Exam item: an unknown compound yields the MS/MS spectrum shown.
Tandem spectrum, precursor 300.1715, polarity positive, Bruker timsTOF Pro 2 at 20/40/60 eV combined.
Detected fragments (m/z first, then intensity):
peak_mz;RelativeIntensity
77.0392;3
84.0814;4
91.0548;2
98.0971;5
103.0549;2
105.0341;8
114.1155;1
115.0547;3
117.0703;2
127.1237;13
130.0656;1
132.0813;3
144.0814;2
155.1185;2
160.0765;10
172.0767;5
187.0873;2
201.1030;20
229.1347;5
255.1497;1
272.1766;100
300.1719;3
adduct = [M+H]+
formula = C17H21N3O2
smiles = c1cccc(-c2cc(CN3CCNC(=O)C3C(C)C)no2)c1
